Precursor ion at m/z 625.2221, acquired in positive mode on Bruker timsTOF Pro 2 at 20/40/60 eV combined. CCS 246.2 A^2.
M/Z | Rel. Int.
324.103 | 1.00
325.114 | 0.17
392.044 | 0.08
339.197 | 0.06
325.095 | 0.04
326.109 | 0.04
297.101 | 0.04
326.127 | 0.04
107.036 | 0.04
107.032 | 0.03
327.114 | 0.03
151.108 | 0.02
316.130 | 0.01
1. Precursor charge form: [2M+Na]+
2. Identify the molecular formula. C14H15N5O3
3. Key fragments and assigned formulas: 107.036 C4H3N4+, 107.032 C2H4N4Na+
4. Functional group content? amide, lactam, methoxy, benzene ring
5. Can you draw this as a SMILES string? COc1ccc(-n2cc(C(=O)NC3CCNC3=O)nn2)cc1
6. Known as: 1-(4-methoxyphenyl)-N-[(3S)-2-oxopyrrolidin-3-yl]-1H-1,2,3-triazole-4-carboxamide
